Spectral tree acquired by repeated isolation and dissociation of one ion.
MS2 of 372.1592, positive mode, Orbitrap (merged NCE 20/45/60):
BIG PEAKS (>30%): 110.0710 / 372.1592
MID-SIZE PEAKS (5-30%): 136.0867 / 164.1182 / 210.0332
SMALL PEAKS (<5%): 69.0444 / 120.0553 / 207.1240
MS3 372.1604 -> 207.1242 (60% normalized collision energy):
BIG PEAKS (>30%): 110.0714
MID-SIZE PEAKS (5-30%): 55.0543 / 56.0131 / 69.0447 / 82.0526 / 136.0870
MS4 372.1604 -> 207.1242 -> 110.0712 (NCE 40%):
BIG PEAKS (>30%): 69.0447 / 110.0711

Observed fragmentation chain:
C17H22N7OS+ -(C7H7N3S)-> C10H15N4O+ -(C5H7NO)-> C5H8N3+
Adduct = [M+H]+
Formula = C17H21N7OS
Smiles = Cn1cc(-c2nc(C(=O)NC3CCN(c4nccn4C)CC3)cs2)cn1
